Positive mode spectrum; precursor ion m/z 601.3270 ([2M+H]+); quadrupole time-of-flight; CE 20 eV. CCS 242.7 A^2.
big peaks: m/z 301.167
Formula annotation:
C16H20N4O2
